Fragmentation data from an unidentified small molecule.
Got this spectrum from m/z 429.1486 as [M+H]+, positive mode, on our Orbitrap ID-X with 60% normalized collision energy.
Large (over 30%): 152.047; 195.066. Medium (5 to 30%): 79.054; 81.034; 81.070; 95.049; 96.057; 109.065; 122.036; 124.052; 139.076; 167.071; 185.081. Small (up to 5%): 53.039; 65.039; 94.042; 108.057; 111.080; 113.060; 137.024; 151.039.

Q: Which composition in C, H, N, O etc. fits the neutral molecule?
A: C22H24N2O5S
Q: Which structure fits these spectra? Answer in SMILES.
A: COCCN(C(=O)c1cc(OC)c(OC)c(OC)c1)c1nc(-c2ccccc2)cs1
Q: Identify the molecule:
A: Eact
